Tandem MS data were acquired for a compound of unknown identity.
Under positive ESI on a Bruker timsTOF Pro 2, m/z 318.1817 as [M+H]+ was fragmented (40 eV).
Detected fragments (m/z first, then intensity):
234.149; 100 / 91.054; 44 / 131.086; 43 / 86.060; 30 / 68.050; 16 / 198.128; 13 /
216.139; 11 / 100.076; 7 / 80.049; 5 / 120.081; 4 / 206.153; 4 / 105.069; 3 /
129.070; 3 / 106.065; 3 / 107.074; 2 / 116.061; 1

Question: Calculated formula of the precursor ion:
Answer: C17H24N3O3+
Question: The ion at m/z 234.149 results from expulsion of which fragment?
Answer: C3H4N2O
Question: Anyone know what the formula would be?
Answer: C17H23N3O3
Question: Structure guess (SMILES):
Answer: Cc1noc(C2CC(O)CN2CC(O)CCc2ccccc2)n1
Question: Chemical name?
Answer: (3R,5R)-1-(2-hydroxy-4-phenylbutyl)-5-(3-methyl-1,2,4-oxadiazol-5-yl)pyrrolidin-3-ol
